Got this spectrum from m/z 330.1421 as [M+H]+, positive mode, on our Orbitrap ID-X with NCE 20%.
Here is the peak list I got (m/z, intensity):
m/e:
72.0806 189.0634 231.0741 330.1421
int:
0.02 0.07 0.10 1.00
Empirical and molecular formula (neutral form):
C15H18F3N3O2
Formula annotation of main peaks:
231.0741 C10H10F3N2O+, 189.0634 C8H8F3N2+
Connectivity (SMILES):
O=C(C1CN(c2cccc(C(F)(F)F)n2)CCO1)N1CCCC1
